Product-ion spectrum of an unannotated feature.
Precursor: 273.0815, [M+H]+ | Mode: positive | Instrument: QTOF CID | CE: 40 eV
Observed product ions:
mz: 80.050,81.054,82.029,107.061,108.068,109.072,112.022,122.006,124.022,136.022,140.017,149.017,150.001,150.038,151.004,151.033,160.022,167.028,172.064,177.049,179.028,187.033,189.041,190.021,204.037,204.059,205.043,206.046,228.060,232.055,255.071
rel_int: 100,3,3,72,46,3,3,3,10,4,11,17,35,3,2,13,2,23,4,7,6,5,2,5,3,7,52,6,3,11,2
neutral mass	272.0732
precursor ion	C13H13N4OS+
fragments	167.028 C7H7N2OS+, 150.001 C7H4NOS+, 149.017 C7H5N2S+, 108.068 C6H8N2+, 107.061 C6H7N2+
formula	C13H12N4OS
rdbe	10
groups	thiophene, pyrimidine
smiles	Cc1ncc(Cn2cnc3c(C)csc3c2=O)cn1
name	7-methyl-3-[(2-methylpyrimidin-5-yl)methyl]-3H,4H-thieno[3,2-d]pyrimidin-4-one
